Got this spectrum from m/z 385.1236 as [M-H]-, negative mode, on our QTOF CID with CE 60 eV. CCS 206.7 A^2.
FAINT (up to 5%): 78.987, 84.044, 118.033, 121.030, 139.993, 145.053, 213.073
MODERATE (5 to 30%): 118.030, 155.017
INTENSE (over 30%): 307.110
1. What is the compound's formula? C20H22N2O4S
2. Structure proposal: CC(NC(=O)c1cccc(N2CCCC2=O)c1)c1ccc(S(C)(=O)=O)cc1
